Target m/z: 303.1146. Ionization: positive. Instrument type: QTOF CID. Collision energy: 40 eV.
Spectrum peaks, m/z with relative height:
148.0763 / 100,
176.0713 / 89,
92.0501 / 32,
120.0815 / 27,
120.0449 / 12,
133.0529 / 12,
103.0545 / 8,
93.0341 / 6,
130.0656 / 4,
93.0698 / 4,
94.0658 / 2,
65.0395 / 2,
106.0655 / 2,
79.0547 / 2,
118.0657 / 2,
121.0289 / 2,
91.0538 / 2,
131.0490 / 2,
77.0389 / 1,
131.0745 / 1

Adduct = [M+H]+
Formula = C16H15FN2O3
Groups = amide, phenol, benzene ring, aryl fluoride
Smiles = CCC(=O)Nc1cccc(C(=O)Nc2ccc(O)cc2F)c1
Name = N-(2-fluoro-4-hydroxyphenyl)-3-propanamidobenzamide
